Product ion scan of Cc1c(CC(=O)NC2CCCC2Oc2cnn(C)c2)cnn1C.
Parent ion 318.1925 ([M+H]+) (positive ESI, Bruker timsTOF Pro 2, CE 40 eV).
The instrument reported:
major (over 30%)	84.0813 [C5H10N+]; 109.0765 [C6H9N2+]
moderate (5 to 30%)	99.0558 [C4H7N2O+]; 137.0713 [C7H9N2O+]
minor (up to 5%)	67.0548 [C5H7+]; 82.0656 [C5H8N+]; 154.0980 [C7H12N3O+]; 182.1293 [C9H16N3O+]; 220.1446 [C12H18N3O+]
Ion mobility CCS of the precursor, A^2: 172.4
